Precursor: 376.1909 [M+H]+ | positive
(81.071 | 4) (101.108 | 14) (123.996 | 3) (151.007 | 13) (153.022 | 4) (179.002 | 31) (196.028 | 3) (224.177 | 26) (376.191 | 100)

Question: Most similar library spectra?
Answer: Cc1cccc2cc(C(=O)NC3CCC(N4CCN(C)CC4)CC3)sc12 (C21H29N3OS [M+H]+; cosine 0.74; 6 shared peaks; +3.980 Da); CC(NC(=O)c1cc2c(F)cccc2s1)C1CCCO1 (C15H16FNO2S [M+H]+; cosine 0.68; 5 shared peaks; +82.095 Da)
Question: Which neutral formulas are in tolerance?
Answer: C24H25NO3 (+0.5 ppm), C19H26ClN5O (+2.8 ppm), C19H25F4NO2 (+3.9 ppm); 65 CHNOPSFCl formulas within 10 ppm
Question: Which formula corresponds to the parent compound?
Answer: C19H26ClN5O
Question: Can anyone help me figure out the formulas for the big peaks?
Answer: 224.177 C12H22N3O+; 179.002 C8H4ClN2O+; 101.108 C5H13N2+
Question: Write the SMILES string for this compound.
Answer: CN1CCN(C2CCC(NC(=O)c3ncc4cc(Cl)ccn34)CC2)CC1
Question: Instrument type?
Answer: Bruker timsTOF Pro 2
Question: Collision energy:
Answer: 20/40/60 eV combined
Question: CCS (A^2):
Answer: 188.9
